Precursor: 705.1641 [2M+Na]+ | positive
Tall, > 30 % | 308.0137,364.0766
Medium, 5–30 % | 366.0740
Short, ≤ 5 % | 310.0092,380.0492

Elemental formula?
C14H19N3O3S2
What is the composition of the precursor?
C28H38N6NaO6S4+
MS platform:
Bruker timsTOF Pro 2
Which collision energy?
40 eV
Collision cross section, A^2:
250.5
